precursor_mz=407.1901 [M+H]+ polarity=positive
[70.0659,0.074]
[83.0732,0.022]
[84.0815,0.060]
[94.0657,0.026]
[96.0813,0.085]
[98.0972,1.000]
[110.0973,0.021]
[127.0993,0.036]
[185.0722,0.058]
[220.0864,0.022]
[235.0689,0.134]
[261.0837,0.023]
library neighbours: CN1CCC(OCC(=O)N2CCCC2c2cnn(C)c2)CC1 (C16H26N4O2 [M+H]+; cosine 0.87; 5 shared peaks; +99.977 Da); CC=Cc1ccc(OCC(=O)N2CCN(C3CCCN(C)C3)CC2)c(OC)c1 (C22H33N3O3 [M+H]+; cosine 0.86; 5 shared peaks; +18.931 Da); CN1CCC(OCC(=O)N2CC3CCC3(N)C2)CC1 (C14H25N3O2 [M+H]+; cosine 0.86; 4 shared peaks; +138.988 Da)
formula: C20H24F2N4O3
precursor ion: C20H25F2N4O3+
fragments: 235.0689 C12H9F2N2O+, 98.0972 C6H12N+, 96.0813 C6H10N+, 84.0815 C5H10N+, 70.0659 C4H8N+
smiles: COCC(O)CN1CCC(Nc2c(C#N)cnc3ccc(OC(F)F)cc23)CC1
instrument: Bruker timsTOF Pro 2
collision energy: 60 eV
ccs: 200.5
